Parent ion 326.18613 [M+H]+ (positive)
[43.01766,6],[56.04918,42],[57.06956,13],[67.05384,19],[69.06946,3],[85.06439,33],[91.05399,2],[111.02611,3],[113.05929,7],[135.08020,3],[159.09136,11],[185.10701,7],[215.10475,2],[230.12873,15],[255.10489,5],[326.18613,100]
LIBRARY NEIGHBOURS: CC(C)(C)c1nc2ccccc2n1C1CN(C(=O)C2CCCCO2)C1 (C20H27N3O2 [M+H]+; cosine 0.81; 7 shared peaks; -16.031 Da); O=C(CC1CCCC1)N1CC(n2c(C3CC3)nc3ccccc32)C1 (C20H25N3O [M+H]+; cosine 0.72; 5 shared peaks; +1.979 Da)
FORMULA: C19H23N3O2
FRAGMENTS: 85.06439 C5H9O+; 67.05384 C5H7+; 56.04918 C3H6N+
DIAGNOSTIC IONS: 57.06956 = butyl cation
SMILES: O=C(C1CCOCC1)N1CC(n2c(C3CC3)nc3ccccc32)C1
INSTRUMENT: Orbitrap ID-X
COLLISION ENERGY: NCE 20/45/60 merged
